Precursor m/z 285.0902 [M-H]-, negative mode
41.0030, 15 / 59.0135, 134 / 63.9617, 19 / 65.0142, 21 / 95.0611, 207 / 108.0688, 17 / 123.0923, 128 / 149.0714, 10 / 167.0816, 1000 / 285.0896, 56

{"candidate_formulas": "C13H11FN6O (-1.3 ppm), C12H21ClF2OS (+1.8 ppm), C11H21F2O2PS (+2.4 ppm), C16H10N6 (+2.7 ppm), C12H18N2O4S (-4.4 ppm); 21 CHNOPSFCl formulas within 5 ppm", "formula": "C12H18N2O4S", "rdbe": "5", "groups": "carboxylic acid; sulfone; pyrazole", "smiles": "Cc1nn(C2CCS(=O)(=O)C2)c(C)c1CCC(=O)O", "instrument": "Orbitrap ID-X, MSn scans merged into one pseudo-MS2", "collision_energy": "merged NCE 20/30/40/60"}
